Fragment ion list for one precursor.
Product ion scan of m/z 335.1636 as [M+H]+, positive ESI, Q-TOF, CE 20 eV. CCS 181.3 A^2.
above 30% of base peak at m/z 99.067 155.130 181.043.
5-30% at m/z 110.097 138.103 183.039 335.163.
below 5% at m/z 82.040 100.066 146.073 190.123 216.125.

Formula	C17H23ClN4O
Groups	secondary amine, benzene ring, aryl chloride
Smiles	O1CCCC(NCc2cn(C(C)(C)C)nn2)c2cccc(Cl)c21
